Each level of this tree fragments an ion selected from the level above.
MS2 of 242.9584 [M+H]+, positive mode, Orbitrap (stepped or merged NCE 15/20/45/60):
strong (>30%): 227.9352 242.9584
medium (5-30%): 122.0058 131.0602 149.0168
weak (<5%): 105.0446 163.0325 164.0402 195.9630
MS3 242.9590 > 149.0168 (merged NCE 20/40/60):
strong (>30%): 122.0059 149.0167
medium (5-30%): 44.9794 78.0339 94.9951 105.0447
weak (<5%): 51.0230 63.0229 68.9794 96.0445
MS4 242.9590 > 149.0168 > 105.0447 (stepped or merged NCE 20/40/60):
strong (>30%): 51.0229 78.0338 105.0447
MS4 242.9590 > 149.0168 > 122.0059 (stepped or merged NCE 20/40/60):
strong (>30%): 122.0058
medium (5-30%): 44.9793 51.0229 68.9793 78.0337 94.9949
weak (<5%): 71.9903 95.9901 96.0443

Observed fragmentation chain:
C8H8BrN2S+ -(CH3Br)-> C7H5N2S+ -(CS)-> C6H5N2+
C8H8BrN2S+ -(CH3Br)-> C7H5N2S+ -(CHN)-> C6H4NS+
{"formula": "C8H7BrN2S", "smiles": "CSc1nc2ccc(Br)cc2[nH]1"}
